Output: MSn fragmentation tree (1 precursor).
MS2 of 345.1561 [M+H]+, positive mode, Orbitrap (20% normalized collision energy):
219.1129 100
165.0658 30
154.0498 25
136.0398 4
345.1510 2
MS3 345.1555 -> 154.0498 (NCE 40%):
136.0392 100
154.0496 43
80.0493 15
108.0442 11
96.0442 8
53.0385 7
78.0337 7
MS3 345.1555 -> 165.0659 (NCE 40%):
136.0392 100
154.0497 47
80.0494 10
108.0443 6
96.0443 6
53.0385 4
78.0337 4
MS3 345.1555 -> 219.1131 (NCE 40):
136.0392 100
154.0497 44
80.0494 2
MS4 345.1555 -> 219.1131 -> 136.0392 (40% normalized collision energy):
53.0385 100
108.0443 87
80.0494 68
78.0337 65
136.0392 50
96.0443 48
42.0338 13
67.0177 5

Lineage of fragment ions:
C17H21N4O4+ -(C9H12N2O2)-> C8H9N2O2+
C17H21N4O4+ -(C5H6N2O2)-> C12H15N2O2+ -(C5H9N)-> C7H6NO2+
Q: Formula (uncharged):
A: C17H20N4O4
Q: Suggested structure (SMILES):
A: COc1nccnc1OC1CCCN(C(=O)c2cccn(C)c2=O)C1
